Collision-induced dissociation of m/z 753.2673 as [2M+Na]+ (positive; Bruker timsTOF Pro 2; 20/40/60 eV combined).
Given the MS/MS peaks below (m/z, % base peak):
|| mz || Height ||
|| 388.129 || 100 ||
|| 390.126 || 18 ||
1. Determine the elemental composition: C19H24ClNO4
2. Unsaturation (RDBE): 8
